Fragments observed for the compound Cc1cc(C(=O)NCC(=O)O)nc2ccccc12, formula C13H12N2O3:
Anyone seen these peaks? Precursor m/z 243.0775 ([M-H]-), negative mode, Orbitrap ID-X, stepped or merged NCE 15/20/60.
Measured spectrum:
"mass/charge","int","Ion"
"142.066","23","C10H8N-"
"171.092","16","C11H11N2-"
"199.087","100","C12H11N2O-"
"243.077","12","C13H11N2O3-"
